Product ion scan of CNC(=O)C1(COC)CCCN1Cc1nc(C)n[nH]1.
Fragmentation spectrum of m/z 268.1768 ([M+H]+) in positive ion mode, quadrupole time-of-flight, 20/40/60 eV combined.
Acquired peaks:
mass = 209.1404 98.0604 113.0839 177.1140 268.1774 236.1510 96.0559 205.1091 136.0874 179.1298 94.0656 82.0651 126.0917 70.0651 80.0492 96.0813
Relative intensity = 100 47 20 16 12 12 11 9 9 7 6 5 4 4 3 3
ion = [C10H17N4O+] [C5H8NO+] [C4H9N4+] [C9H13N4+] [C12H22N5O2+] [C11H18N5O+] [C4H6N3+] [C10H13N4O+] [C7H10N3+] [C9H15N4+] [C6H8N+] [C5H8N+] [C7H12NO+] [C4H8N+] [C5H6N+] [C6H10N+]
CCS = 161.6
